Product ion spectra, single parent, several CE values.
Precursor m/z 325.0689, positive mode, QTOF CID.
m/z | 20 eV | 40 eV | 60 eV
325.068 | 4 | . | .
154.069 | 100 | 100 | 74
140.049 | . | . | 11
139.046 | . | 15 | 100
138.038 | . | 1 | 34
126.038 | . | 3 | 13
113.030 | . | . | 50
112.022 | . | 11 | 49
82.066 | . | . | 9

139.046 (C7H9NS+) becomes the base peak at high energy, while 154.069 (C8H12NS+) holds that role at low energy.
Adduct	[M+H]+
Fragments	154.069 C8H12NS+; 139.046 C7H9NS+; 138.038 C7H8NS+; 126.038 C6H8NS+; 112.022 C5H6NS+
Formula	C14H16N2O3S2
Smiles	CCC(C)(NC(=O)c1ccc(C(=O)O)s1)c1nc(C)cs1
